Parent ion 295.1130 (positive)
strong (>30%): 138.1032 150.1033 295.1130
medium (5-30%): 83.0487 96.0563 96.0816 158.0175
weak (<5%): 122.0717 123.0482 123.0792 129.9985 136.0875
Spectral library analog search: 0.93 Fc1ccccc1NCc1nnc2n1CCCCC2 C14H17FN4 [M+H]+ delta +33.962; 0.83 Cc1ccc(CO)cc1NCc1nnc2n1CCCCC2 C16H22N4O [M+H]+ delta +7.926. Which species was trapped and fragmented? [M+H]+. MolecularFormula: C14H16ClFN4. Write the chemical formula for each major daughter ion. 158.0175 C7H6ClFN+; 150.1033 C8H12N3+; 138.1032 C7H12N3+; 136.0875 C7H10N3+; 123.0482 C7H6FN+; 122.0717 C6H8N3+; 96.0563 C4H6N3+; 83.0487 C3H5N3+. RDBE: 8. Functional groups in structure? aniline nitrogen; benzene ring; aryl fluoride; aryl chloride. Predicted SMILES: C1CCCc2nnc(CNc3ccc(F)c(Cl)c3)n2C1. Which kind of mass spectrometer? Bruker timsTOF Pro 2. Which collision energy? 20/40/60 eV combined. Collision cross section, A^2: 167.7.
